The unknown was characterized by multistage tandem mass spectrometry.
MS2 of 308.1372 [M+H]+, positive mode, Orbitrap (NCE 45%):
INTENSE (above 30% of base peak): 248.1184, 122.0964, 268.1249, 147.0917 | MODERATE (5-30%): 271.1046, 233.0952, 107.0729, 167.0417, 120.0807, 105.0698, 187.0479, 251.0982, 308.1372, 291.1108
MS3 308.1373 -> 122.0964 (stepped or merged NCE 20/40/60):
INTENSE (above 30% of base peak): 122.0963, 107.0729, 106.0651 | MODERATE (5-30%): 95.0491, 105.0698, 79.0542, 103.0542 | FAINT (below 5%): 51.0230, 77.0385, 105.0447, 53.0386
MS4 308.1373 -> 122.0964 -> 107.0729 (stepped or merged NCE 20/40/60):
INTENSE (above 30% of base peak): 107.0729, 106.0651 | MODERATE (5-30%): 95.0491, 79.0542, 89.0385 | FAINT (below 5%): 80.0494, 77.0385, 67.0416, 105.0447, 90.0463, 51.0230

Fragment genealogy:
C16H17F3N3+ -(C8H5F3N2)-> C8H12N+ -(CH3)-> C7H9N+
FORMULA: C16H16F3N3
SMILES: N(C(N)=Nc1ccccc1C(F)(F)F)c1cc(C)cc(C)c1
NAME: 1A-116
